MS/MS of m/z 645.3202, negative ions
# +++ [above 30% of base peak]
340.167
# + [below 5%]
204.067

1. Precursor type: [2M-H]-
2. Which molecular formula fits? C19H21N3O2
3. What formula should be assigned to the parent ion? C38H41N6O4-
4. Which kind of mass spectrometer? Bruker timsTOF Pro 2
5. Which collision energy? 40 eV
6. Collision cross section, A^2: 261.4
